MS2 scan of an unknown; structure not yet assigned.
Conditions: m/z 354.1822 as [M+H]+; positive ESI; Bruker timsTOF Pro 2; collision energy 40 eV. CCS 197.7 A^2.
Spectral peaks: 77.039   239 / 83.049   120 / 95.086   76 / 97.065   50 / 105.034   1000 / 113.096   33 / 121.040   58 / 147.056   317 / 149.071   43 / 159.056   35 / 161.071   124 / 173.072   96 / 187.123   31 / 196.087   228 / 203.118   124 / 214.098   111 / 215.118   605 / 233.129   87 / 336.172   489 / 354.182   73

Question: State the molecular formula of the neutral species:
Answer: C20H23N3O3
Question: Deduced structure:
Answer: CC(C(=O)Nc1ccc(NC(=O)c2ccccc2)nc1)C1CCOCC1
